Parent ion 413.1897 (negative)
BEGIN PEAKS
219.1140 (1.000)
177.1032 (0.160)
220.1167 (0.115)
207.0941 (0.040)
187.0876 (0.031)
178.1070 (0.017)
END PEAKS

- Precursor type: [M+HCOO]-
- Monoisotopic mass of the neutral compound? 368.1911
- Formulas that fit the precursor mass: C19H26F2N2O3 (+0.9 ppm), C22H28N2OS (-2.0 ppm), C9H24F4N8O3 (+2.0 ppm), C11H25FN8O5 (-4.6 ppm); 51 CHNOPSFCl formulas within 10 ppm
- Molecular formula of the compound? C19H26F2N2O3
- Assigned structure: O=C(CC1(O)CCCCC1)NC1CCN(c2ccccc2OC(F)F)C1
- Which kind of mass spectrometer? Bruker timsTOF Pro 2
- CE: 40 eV
- Collision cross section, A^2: 193.9
